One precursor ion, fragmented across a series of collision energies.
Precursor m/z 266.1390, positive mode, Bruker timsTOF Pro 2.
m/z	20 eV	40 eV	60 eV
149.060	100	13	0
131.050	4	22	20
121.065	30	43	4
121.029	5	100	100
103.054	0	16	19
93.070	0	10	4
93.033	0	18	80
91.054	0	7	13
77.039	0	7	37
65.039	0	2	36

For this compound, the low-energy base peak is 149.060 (C9H9O2+) and the high-energy base peak is 121.029 (C7H5O2+).
Adduct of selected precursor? [M+H]+. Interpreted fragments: 149.060 C9H9O2+; 131.050 C9H7O+; 121.065 C8H9O+; 121.029 C7H5O2+; 103.054 C8H7+; 93.033 C6H5O+; 91.054 C7H7+; 77.039 C6H5+. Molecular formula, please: C14H19NO4. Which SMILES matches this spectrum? CCOc1ccccc1C(=O)NC(C(=O)O)C(C)C.
